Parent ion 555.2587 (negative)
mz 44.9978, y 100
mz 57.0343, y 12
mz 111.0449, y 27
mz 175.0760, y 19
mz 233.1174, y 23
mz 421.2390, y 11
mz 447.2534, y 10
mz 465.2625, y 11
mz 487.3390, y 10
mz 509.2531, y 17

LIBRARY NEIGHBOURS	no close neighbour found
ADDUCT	[M+HCOO]-
FORMULA	C30H38O7
NEUTRAL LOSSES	CH2O2 (formic acid from the adduct) to 509.2531
CLASS	Lipids and lipid-like molecules > Prenol lipids
NP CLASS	Terpenoids; Sesquiterpenoids
GROUPS	lactone; ketone; alcohol
SMILES	C=C1C(=O)OC2CC(C)C3(O)C=C(C(C)=O)C4(CC3CC12)C(=O)OC1CC(C)C(CCC(C)=O)=CCC14
INSTRUMENT	Orbitrap ID-X
COLLISION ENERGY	NCE 30
